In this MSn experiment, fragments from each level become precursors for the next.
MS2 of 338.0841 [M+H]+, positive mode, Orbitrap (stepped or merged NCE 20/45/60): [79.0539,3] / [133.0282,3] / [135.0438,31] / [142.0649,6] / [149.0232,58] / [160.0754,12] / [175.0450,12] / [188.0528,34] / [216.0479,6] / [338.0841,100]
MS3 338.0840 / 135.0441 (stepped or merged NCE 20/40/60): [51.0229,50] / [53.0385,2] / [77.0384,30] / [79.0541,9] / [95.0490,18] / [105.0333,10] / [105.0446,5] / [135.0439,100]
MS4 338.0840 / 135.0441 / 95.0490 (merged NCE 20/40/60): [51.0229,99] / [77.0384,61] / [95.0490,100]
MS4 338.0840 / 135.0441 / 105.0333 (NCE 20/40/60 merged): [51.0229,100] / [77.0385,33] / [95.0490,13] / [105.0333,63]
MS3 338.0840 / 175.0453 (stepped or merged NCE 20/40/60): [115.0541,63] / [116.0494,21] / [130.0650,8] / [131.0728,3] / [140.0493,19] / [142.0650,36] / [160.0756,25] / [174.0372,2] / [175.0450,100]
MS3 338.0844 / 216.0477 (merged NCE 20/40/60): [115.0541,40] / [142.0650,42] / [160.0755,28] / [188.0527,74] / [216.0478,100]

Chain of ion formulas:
C19H16NO3S+, minus C11H9NOS gives C8H7O2+, minus C2O gives C6H7O+
C19H16NO3S+, minus C11H9NOS gives C8H7O2+, minus CH2O gives C7H5O+
C19H16NO3S+, minus C9H7O3 gives C10H9NS+
C19H16NO3S+, minus C7H6O2 gives C12H10NOS+
FORMULA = C19H15NO3S
SMILES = Cc1cc(SCC(=O)c2ccc3c(c2)OCO3)nc2ccccc12
